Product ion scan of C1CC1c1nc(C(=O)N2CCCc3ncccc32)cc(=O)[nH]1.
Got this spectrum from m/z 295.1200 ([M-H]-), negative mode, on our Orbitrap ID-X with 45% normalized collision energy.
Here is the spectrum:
#          mz         RA         Ion
===========================================
1          41.998     37         CNO-
2          65.998     32
3          66.034     74         C4H4N-
4          134.048    24         C7H6N2O-
5          135.056    58         C7H7N2O-
6          173.072    21
7          267.125    39         C15H15N4O-
8          295.120    100        C16H15N4O2-
